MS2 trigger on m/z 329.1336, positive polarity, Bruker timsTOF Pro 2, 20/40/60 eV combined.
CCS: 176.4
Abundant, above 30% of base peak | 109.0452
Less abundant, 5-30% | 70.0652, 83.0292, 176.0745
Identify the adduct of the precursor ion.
[M+H]+
Candidate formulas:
C15H21FN2O3S (+1.9 ppm), C11H20N8S2 (+3.3 ppm), C14H26ClFO3S (-3.7 ppm); 59 CHNOPSFCl formulas within 10 ppm
Which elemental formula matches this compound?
C15H21FN2O3S
Assigned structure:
CCCS(=O)(=O)N1CCCC1C(=O)NCc1ccc(F)cc1
